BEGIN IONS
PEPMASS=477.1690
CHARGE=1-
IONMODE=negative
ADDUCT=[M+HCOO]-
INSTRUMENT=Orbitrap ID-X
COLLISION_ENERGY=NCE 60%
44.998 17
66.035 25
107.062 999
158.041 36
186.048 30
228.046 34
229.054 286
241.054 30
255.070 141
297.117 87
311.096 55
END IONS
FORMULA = C23H21FN6O2
SMILES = c1cc(-c2noc3ncnc(N4CCCC(C(=O)Nc5cccc(C)n5)C4)c23)ccc1F
NAME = 1-[3-(4-fluorophenyl)-[1,2]oxazolo[5,4-d]pyrimidin-4-yl]-N-(6-methylpyridin-2-yl)piperidine-3-carboxamide
